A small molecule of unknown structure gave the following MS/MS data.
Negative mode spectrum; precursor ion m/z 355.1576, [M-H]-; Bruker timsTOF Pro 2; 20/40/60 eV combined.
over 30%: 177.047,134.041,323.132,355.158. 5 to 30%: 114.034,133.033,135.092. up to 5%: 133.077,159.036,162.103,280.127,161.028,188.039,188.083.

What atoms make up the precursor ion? C19H20FN4O2-. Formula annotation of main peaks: 323.132 C18H16FN4O-; 177.047 C9H6FN2O-; 134.041 C8H5FN-. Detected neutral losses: CH4O (methanol) to 323.132. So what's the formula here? C19H21FN4O2. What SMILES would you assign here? COC1CC(c2nc(C)c(C)[nH]2)N(C(=O)c2cc3c(F)cccc3[nH]2)C1.
